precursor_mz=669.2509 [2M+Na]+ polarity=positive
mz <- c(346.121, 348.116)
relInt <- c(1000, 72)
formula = C15H21N3O3S
instrument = Bruker timsTOF Pro 2
collision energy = 20 eV
ccs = 248.9
